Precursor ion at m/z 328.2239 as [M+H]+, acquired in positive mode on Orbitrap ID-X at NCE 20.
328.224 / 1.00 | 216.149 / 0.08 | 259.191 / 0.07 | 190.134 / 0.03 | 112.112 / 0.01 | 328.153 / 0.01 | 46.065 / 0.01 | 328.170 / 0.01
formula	C17H25N7
fragments	259.191 C15H23N4+; 216.149 C13H18N3+
smiles	Cc1nc(C2CC2)nc(N2CCN(CCn3ccnn3)CC2)c1C
name	2-cyclopropyl-4,5-dimethyl-6-{4-[2-(1H-1,2,3-triazol-1-yl)ethyl]piperazin-1-yl}pyrimidine
